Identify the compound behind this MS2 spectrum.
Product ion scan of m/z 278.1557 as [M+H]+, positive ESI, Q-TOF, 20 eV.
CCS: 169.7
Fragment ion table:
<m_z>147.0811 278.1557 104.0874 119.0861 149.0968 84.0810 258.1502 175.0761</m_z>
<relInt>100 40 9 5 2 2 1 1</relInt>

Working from [M+H]+: M = 278.1557 - 1.0073 = 277.1484 Da.
Formula: C16H20FNO2, +2.2 ppm, RDBE 7 (one of 12 candidates at 10 ppm).
Taking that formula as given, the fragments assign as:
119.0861 C9H11+, loss of C7H10FNO2
104.0874 C5H11FN+, loss of C11H10O2
These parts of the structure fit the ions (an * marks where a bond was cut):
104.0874 *NC1CC(C)(F)C1
We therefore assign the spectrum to Cc1cc2c(cc1C)C(C(=O)NC1CC(C)(F)C1)CO2, a compound of formula C16H20FNO2.
